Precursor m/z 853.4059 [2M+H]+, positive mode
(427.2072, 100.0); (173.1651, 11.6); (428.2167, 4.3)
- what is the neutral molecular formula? C19H25F3N6O2
- Label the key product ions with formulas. 173.1651 C9H21N2O+
- Does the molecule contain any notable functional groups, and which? alcohol; tertiary amine; urea; pyridine; piperazine; pyrazole; trifluoromethyl
- Any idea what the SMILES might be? N1(C(=O)Nc2ccn(-c3ncccc3C(F)(F)F)n2)CCN(CC(C)(C)O)CC1C
- Instrument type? Bruker timsTOF Pro 2
- Collision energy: 20 eV
- CCS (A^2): 274.9
